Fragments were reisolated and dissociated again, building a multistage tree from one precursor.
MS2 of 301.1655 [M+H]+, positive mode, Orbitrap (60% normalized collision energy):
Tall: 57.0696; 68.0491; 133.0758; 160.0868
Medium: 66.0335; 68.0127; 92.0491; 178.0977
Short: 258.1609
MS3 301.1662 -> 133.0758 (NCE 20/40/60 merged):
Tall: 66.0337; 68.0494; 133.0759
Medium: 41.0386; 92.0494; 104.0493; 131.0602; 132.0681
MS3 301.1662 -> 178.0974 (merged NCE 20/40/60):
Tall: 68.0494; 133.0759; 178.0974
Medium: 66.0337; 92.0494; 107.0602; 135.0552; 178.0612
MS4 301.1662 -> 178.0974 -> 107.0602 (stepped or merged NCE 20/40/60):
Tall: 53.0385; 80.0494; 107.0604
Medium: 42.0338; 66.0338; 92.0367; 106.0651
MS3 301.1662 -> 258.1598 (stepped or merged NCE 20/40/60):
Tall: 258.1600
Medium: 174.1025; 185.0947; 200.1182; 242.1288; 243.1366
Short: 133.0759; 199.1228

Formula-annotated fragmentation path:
C16H21N4O2+ -(C8H12N2O2)-> C8H9N2+
C16H21N4O2+ -(C7H9NO)-> C9H12N3O+ -(C3H5NO)-> C6H7N2+
C16H21N4O2+ -(CHNO)-> C15H20N3O+
- Formula: C16H20N4O2
- Proposed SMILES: Cc1cc(C(=O)Nc2cc(C(C)(C)C)no2)nc(C2CC2)n1
